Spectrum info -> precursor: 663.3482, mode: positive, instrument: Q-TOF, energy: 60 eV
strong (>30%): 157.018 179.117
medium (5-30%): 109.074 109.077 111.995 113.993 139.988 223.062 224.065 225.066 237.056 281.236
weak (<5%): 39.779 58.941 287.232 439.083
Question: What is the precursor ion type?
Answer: [2M+H]+
Question: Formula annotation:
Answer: C18H22FN3O2
Question: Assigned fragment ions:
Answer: 225.066 C13H9N2O2+; 179.117 C10H15N2O+
Question: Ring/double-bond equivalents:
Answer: 9
Question: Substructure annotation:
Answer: amide; benzene ring; pyrazole; aryl fluoride
Question: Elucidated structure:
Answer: CCC(CC)n1nc(C(=O)NC2COc3cccc(F)c32)cc1C
